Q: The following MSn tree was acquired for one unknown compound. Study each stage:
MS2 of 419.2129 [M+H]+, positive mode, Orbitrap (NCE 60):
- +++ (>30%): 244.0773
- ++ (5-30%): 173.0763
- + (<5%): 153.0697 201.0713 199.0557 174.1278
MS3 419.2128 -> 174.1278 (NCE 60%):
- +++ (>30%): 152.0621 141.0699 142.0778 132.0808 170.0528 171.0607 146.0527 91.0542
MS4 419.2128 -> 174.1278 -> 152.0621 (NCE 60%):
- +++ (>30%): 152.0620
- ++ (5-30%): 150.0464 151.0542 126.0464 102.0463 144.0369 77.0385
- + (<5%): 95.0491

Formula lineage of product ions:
C26H28FN2O2+ -(C14H12FNO2)-> C12H16N+ -(H8N)-> C12H8+
Which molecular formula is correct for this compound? C26H27FN2O2. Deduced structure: Cc1cc(C)cc(C2CCCN2Cc2ccc(Oc3ccc(C(N)=O)cc3F)cc2)c1. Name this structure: Aticaprant.
